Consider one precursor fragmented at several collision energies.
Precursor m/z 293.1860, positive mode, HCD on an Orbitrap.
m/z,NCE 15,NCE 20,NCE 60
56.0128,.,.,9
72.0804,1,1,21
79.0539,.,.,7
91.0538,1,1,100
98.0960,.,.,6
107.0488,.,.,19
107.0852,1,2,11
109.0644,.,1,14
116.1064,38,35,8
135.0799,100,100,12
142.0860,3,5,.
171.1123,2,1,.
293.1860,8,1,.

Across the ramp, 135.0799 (C9H11O+) is the base peak at the low end and 91.0538 (C7H7+) at the high end.
1. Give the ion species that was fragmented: [M+H]+
2. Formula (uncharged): C16H24N2O3
3. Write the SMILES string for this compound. CCOc1ccccc1CNC(=O)N1CCCOC(C)C1
